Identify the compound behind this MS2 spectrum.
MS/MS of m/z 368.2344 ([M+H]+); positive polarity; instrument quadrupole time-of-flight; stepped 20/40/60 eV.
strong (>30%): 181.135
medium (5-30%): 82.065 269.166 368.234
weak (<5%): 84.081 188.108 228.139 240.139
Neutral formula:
C22H29N3O2
Proposed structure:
CC(C)c1oc(C2CCCN2CC(=O)NCC2CC2)nc1-c1ccccc1
